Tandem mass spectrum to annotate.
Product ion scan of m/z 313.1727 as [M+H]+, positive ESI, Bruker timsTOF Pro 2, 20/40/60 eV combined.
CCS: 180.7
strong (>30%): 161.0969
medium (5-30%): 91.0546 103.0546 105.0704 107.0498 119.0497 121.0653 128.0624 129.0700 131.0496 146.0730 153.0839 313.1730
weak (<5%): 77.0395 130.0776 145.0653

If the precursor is [M+H]+, then M = 313.1727 - 1.0073 = 312.1654 Da.
formula_candidates=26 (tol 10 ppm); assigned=C16H22F2N2O2; error=+1.6 ppm; rdbe=6
Product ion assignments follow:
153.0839 C5H11F2N2O+, loss of C11H12O
146.0730 C10H10O+, loss of C6H13F2N2O
131.0496 C9H7O+, loss of C7H16F2N2O
129.0700 C10H9+, loss of C6H14F2N2O2
128.0624 C10H8+, loss of C6H15F2N2O2
121.0653 C8H9O+, loss of C8H14F2N2O
91.0546 C7H7+, loss of C9H16F2N2O2; benzyl/tropylium
Fragmentation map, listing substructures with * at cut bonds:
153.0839 *N(C)CC(=O)NCC(F)F
146.0730 *Oc1cccc(C2CC(*)C2)c1
129.0700 *c1cccc(C2CC(*)C2)c1
128.0624 *c1cccc(C2CC(*)C2)c1
We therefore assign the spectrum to COc1cccc(C2CC(N(C)CC(=O)NCC(F)F)C2)c1, a compound of formula C16H22F2N2O2.
Record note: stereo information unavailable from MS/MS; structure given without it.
